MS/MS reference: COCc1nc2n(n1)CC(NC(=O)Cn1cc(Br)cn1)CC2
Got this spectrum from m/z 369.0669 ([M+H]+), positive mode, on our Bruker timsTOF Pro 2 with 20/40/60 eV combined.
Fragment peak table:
134.0718 [1.000] 280.0201 [0.091] 309.0467 [0.219] 319.0309 [0.145] 337.0416 [0.699] 369.0680 [0.386]
CCS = 179.5
